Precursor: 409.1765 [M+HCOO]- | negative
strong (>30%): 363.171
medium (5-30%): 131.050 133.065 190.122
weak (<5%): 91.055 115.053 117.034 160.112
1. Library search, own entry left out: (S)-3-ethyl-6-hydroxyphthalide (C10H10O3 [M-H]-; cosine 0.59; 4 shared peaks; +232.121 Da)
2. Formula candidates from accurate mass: C12H22F2N8O3 (0.0 ppm), C22H24N2O3 (-1.1 ppm), C11H24N8O6 (-9.8 ppm); 62 CHNOPSFCl formulas within 10 ppm
3. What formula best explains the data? C22H24N2O3
4. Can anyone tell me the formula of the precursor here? C23H25N2O5-
5. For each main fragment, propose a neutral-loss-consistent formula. 363.171 C22H23N2O3-, 190.122 C12H16NO-, 133.065 C9H9O-, 131.050 C9H7O-
6. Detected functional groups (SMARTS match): urea; benzene ring; morpholine; furan
7. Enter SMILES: O=C(NCc1coc2ccccc12)N1CCOC(CCc2ccccc2)C1
8. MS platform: Bruker timsTOF Pro 2
9. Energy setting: 20/40/60 eV combined
10. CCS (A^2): 201.6
